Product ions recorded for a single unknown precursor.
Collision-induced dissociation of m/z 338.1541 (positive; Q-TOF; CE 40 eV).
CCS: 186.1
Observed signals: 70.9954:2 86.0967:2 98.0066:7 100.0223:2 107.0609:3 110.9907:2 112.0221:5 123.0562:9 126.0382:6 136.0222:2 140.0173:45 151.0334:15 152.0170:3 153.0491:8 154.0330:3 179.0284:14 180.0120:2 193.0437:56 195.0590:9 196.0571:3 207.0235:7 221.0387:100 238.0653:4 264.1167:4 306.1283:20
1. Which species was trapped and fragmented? [M+H]+
2. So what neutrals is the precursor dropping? CH4O (methanol) to 306.1283
3. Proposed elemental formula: C16H23N3O3S
4. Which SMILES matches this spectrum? C(=O)(NCC(C)(CC)OC)c1sc(-c2c(C)noc2C)nc1C
